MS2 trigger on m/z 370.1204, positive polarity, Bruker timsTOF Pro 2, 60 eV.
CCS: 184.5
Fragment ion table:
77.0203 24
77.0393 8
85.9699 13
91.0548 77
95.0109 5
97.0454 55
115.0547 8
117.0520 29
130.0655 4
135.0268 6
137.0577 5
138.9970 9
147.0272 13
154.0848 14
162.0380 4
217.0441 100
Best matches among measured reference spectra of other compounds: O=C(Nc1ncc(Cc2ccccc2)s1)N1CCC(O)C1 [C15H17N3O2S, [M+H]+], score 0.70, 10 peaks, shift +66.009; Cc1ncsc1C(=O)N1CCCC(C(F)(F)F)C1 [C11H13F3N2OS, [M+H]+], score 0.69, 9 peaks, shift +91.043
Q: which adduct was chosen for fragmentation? [M+H]+
Formulas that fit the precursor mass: C17H18F3N3OS (+2.3 ppm), C15H20F4NO3P (+3.9 ppm), C14H25ClFN3OS2 (+5.3 ppm); 109 CHNOPSFCl formulas within 10 ppm
Empirical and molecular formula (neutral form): C17H18F3N3OS
Which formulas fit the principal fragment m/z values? 154.0848 C6H11F3N+, 138.9970 C5H3N2OS+, 117.0520 C6H7F2+, 91.0548 C7H7+, 77.0203 C3H3F2+
Substructure-indicative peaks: 91.0548 = benzyl/tropylium
How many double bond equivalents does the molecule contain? 9
What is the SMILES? O=C(Nc1ncc(Cc2ccccc2)s1)N1CCCC(C(F)(F)F)C1
